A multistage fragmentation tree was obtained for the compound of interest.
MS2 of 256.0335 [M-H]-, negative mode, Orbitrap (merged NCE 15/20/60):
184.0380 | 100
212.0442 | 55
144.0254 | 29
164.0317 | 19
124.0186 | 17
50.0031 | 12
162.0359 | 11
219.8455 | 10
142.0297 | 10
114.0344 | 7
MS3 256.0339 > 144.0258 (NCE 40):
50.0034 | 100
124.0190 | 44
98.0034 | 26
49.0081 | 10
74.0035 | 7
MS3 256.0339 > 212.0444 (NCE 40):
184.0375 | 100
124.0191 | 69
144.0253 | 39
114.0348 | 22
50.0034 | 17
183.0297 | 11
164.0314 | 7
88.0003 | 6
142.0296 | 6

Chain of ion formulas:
C10H5F3N3O2- -(CO2)-> C9H5F3N3-
What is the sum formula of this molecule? C10H6F3N3O2. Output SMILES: OC(=O)c1nnn(-c2ccccc2)c1C(F)(F)F.
